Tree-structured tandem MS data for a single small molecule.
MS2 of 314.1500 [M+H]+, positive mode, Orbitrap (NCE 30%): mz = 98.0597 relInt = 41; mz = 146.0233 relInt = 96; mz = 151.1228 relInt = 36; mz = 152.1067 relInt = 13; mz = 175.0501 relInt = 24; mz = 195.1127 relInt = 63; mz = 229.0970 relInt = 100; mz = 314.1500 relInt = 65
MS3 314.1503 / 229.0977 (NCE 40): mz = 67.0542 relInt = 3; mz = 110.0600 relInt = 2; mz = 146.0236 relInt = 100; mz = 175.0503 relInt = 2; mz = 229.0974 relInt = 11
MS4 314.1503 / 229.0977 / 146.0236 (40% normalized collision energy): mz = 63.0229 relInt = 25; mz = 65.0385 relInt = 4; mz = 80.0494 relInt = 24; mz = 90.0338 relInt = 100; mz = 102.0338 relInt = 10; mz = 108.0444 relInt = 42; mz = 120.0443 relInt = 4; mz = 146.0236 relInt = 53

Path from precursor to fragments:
C17H20N3O3+, minus C4H7NO gives C13H13N2O2+, minus C5H9N gives C8H4NO2+
1. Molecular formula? C17H19N3O3
2. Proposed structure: c12cccnc1cc(C(=O)N1CCCC(N3CCCC3=O)C1)o2
